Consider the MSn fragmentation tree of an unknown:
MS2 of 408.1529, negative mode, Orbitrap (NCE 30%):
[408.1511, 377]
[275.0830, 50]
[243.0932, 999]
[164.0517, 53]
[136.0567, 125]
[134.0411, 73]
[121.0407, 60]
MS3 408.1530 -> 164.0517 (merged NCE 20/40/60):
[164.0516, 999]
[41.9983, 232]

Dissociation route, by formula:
C23H20F2N3O2- -(C14H13FN2O)-> C9H7FNO-
Q: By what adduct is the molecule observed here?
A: [M-H]-
Q: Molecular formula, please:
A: C23H21F2N3O2
Q: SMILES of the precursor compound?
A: Cc1cc(CNC(=O)c2cncc(C(=O)NCc3ccc(F)c(C)c3)c2)ccc1F
